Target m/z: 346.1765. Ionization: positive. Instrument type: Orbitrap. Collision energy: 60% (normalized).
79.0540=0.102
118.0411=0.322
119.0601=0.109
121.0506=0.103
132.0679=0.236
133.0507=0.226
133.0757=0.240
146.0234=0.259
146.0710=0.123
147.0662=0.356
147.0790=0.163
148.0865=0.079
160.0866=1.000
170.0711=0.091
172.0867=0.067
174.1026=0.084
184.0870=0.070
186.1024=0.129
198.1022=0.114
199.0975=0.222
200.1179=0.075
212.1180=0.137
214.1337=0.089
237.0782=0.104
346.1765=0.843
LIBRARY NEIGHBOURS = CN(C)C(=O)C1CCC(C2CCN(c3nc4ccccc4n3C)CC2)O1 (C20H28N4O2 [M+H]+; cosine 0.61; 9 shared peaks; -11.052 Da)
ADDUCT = [M+H]+
FORMULA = C19H19N7
RDBE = 14
